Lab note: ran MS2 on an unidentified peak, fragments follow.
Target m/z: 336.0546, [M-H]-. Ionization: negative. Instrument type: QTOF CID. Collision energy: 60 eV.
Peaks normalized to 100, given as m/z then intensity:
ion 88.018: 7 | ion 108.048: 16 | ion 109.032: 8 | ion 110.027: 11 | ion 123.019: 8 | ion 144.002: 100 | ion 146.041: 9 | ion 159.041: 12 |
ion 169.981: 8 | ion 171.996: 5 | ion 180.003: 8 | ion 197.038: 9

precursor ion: C15H12ClFN3O3-
fragments: 180.003 C9H4ClFN-; 146.041 C9H5FN-; 144.002 C6H4ClFN-
formula: C15H13ClFN3O3
groups: amide, lactam, benzene ring, aryl fluoride, aryl chloride
smiles: Cc1cc(C(=O)NC2CCN(c3ccc(F)c(Cl)c3)C2=O)on1
